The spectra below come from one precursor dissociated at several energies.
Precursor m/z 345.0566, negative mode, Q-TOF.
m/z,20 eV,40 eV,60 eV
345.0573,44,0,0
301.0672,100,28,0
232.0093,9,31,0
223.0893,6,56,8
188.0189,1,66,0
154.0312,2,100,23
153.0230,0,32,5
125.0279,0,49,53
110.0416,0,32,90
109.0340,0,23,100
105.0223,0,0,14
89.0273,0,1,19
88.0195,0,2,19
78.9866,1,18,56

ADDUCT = [M-H]-
FORMULA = C13H15FN2O6S
SMILES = CS(=O)(=O)Nc1cc(C(=O)N2CCOCC2C(=O)O)ccc1F
